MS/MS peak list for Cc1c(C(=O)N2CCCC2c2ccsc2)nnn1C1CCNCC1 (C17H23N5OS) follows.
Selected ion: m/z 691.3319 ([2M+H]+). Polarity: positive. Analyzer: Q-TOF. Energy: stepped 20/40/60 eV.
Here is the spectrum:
- strong, 30-100%: 346.1708
- medium, 5-30%: 249.1059, 263.0959
- weak, 0-5%: 82.0656, 84.0813, 137.0423, 166.0329, 235.1818
